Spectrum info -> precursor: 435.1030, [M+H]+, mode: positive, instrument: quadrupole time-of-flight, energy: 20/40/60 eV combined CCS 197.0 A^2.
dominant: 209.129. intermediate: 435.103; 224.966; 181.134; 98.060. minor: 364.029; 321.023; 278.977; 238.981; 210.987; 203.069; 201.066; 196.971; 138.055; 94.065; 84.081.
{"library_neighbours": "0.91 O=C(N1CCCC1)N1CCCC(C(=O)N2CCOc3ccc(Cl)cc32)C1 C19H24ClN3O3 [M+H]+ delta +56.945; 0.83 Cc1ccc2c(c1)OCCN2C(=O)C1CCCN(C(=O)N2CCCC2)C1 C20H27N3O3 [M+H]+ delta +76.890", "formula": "C19H23BrN4O3", "rdbe": "10", "groups": "amide, lactam, urea, benzene ring, piperidine, pyrrolidine, aryl bromide", "smiles": "O=C1CN(C(=O)C2CCCN(C(=O)N3CCCC3)C2)c2ccc(Br)cc2N1", "name": "7-bromo-4-[1-(pyrrolidine-1-carbonyl)piperidine-3-carbonyl]-1,2,3,4-tetrahydroquinoxalin-2-one"}
